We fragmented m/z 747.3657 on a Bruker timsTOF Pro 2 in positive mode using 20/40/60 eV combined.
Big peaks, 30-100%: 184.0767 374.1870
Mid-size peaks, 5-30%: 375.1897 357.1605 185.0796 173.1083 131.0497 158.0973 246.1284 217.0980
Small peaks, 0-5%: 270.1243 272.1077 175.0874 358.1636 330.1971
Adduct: [2M+H]+
Formula: C23H23N3O2
Fragments: 374.1870 C23H24N3O2+, 357.1605 C23H21N2O2+, 184.0767 C12H10NO+
Groups: amide, lactam, benzene ring
Smiles: Cn1c(C(=O)N2CCNC(=O)CC2c2ccccc2)ccc1-c1ccccc1
